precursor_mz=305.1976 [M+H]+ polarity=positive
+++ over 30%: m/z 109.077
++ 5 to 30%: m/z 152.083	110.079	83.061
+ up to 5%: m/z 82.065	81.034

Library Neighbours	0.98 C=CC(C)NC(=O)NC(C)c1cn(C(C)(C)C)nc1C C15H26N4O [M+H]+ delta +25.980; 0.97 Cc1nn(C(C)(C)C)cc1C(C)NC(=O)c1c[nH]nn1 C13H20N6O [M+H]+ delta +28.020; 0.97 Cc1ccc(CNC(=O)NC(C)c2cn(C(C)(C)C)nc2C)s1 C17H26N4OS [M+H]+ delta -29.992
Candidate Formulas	C9H24N10S (-0.9 ppm), C16H24N4O2 (+1.3 ppm), C14H29N2O3P (-4.1 ppm); 12 CHNOPSFCl formulas within 10 ppm
Formula	C16H24N4O2
Precursor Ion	C16H25N4O2+
Rdbe	7
Smiles	Cc1nn(C(C)(C)C)cc1C(C)NC(=O)NCc1ccco1
Instrument	Bruker timsTOF Pro 2
Collision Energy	40 eV
Ccs	176.3
